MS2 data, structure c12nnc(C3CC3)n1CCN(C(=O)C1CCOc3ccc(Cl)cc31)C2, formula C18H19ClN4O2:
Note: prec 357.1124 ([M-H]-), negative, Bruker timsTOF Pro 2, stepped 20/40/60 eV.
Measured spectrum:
HIGH (over 30%): 163.099 [C8H11N4-], 167.027 [C9H8ClO-], 236.048 [C12H11ClNO2-]. MID (5 to 30%): 121.065 [C8H9O-], 193.007 [C10H6ClO2-], 357.112 [C18H18ClN4O2-]. LOW (up to 5%): 195.021 [C10H8ClO2-].
